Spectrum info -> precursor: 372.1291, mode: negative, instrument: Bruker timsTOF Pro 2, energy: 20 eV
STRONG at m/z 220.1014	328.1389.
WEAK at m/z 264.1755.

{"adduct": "[M-H]-", "formula": "C17H24FNO5S", "smiles": "C1CN(S(=O)(=O)c2cc(C)cc(C(=O)O)c2F)CCC1OCC(C)C"}
